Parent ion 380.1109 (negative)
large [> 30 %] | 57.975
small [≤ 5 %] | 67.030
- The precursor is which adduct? [M-H]-
- Neutral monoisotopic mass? 381.1181
- Elemental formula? C17H23N3O3S2
- Structure, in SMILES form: CC1(C)Cc2cc(S(=O)(=O)NCc3nnc(C(C)(C)C)s3)ccc2O1
- Instrument: Orbitrap ID-X
- Energy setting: NCE 60%
